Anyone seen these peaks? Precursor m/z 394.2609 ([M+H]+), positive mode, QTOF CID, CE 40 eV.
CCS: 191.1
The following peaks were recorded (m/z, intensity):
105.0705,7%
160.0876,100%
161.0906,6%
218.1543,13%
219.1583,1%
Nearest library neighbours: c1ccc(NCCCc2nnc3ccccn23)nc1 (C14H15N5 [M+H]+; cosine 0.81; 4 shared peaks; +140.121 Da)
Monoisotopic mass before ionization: 393.2529
Give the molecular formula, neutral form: C23H31N5O
MS2 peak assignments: 218.1543 C14H20NO+, 160.0876 C9H10N3+, 105.0705 C8H9+
Moieties: secondary amine, tertiary amine, benzene ring, pyridine, morpholine, pyrazole
Write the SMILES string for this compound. Cc1nn(C)c2ncc(CNCc3ccccc3CN3CC(C)OC(C)C3)cc12
